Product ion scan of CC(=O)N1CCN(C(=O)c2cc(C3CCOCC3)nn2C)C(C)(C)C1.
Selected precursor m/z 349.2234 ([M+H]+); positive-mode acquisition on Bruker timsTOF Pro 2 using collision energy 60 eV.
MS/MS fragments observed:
193.098:100 141.104:58 83.049:58 178.098:56 164.084:54 140.108:54 135.056:45 236.140:44
CCS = 191.2
